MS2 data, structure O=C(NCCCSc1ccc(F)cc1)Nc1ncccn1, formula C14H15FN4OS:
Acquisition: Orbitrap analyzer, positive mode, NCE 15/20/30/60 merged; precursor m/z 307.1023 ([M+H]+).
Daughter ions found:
69.0444 / 0.04, 96.0554 / 1.00, 97.0393 / 0.11, 122.0347 / 0.19, 127.0010 / 0.03, 141.0167 / 0.09, 169.0482 / 0.17, 179.0928 / 0.07, 186.0747 / 0.41, 307.1020 / 0.21
